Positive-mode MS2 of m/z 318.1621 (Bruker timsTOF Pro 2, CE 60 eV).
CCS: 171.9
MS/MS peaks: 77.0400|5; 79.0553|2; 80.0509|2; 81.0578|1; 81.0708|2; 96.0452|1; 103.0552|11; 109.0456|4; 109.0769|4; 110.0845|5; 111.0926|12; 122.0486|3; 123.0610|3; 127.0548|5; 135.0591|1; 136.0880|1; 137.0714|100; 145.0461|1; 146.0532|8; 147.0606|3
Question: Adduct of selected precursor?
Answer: [M+H]+
Question: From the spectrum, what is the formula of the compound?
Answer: C17H20FN3O2
Question: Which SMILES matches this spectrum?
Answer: Cc1nn(C)c(C)c1C(=O)N1CC(O)CC1c1ccc(F)cc1
